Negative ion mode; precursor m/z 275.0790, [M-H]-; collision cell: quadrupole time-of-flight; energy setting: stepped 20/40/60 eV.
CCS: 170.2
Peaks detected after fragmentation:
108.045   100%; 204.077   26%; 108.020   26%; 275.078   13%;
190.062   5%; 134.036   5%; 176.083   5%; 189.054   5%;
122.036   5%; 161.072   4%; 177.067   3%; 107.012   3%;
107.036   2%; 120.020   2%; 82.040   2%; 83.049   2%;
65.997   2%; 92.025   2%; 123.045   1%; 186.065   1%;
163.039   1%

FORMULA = C12H12N4O4
SMILES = O=C(O)Cn1cc(NC(=O)c2cc(C3CC3)on2)cn1
